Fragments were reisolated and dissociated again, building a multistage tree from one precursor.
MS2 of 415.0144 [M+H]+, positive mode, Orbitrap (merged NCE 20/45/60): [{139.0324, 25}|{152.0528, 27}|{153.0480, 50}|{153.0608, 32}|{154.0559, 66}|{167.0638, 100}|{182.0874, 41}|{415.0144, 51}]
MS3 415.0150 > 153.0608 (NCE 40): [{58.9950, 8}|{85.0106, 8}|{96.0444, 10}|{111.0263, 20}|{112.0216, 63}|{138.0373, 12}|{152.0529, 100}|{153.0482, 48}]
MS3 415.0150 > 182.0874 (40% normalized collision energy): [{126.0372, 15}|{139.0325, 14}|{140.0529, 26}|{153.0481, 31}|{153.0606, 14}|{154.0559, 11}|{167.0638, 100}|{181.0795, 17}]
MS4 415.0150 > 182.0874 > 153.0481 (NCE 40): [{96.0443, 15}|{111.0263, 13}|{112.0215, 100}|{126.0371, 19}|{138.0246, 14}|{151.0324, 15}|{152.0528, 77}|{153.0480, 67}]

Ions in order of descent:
C16H20BrN2O2S2+ -(C8H9BrNO2S)-> C8H11NS+
C16H20BrN2O2S2+ -(C7H6BrO2S)-> C9H14N2S+ -(C2H5)-> C7H9N2S+
Q: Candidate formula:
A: C16H19BrN2O2S2
Q: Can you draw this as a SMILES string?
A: Cc1ccc(Br)c(S(=O)(=O)N(C)C2CCCc3nc(C)sc32)c1
